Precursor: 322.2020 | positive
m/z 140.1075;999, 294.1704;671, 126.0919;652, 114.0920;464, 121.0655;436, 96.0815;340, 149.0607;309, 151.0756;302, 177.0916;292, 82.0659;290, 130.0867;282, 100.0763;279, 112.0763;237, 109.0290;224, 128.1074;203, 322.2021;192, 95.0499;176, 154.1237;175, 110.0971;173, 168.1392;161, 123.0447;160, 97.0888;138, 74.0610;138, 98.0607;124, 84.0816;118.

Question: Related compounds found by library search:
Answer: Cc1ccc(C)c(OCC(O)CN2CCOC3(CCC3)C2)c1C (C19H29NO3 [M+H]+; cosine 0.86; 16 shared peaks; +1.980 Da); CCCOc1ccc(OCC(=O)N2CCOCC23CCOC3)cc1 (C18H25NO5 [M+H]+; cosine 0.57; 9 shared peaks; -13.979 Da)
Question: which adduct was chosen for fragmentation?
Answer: [M+H]+
Question: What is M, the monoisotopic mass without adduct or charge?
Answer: 321.1940
Question: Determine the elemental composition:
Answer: C18H27NO4
Question: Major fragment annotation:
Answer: 294.1704 C16H24NO4+; 151.0756 C9H11O2+; 149.0607 C9H9O2+; 140.1075 C8H14NO+; 126.0919 C7H12NO+; 121.0655 C8H9O+; 114.0920 C6H12NO+; 96.0815 C6H10N+
Question: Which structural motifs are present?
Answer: alcohol, tertiary amine, benzene ring, morpholine
Question: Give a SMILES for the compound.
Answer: O(CC)c1ccc(OCC(O)CN2CCOC3(CCC3)C2)cc1
Question: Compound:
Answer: 1-(4-ethoxyphenoxy)-3-{5-oxa-8-azaspiro[3.5]nonan-8-yl}propan-2-ol
Question: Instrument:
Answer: Bruker timsTOF Pro 2
Question: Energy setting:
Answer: 40 eV
Question: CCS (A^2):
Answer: 181.1
